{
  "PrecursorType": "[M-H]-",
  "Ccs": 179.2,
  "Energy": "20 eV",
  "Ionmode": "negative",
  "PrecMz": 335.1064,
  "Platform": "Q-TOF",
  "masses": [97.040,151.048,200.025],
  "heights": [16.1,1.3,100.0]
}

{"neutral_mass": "336.1144", "precursor_ion": "C16H19N2O4S-", "fragments": "200.025 C7H8N2O3S-; 97.040 C4H5N2O-", "formula": "C16H20N2O4S", "rdbe": "8", "groups": "amide; methoxy; benzene ring", "smiles": "COc1ccc(C)cc1CS(=O)C(C)C(=O)Nc1cc(C)no1"}
